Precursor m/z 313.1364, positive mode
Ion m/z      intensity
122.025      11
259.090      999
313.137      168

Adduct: [M+H]+
Candidate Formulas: C15H18F2N2O3 (+1.8 ppm), C9H20N4O8 (+3.2 ppm), C10H21FN4O4S (+7.6 ppm), C21H16N2O (+9.2 ppm); 40 CHNOPSFCl formulas within 10 ppm
Formula: C15H18F2N2O3
Smiles: C1CC1COc1ccc(C(=O)N2CCOCC(F)(F)C2)cn1
Name: 4-[6-(cyclopropylmethoxy)pyridine-3-carbonyl]-6,6-difluoro-1,4-oxazepane
Instrument: Bruker timsTOF Pro 2
Collision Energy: 20 eV
Ccs: 173.1
